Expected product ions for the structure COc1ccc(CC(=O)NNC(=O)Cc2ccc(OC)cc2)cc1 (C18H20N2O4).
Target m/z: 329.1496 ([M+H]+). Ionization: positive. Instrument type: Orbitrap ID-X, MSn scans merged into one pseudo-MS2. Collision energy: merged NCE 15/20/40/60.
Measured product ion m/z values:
43.0178 2
51.0229 4
52.0308 3
55.0290 7
65.0385 3
73.0395 13
77.0385 11
78.0463 25
91.0541 14
95.0490 6
105.0446 2
106.0412 3
121.0646 100
181.0972 52
